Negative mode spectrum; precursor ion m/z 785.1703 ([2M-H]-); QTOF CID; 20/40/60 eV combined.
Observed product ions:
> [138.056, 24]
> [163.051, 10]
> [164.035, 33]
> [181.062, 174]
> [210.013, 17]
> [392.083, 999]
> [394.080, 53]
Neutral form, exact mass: 393.0892
Give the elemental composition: C18H17ClFN3O4
Double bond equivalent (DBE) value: 11
Which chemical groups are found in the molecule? amide; lactam; benzene ring; pyridine; aryl fluoride; aryl chloride
Enter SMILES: Cc1cc(O)cc(=O)n1CC(=O)NC1CC(=O)N(c2ccc(Cl)c(F)c2)C1
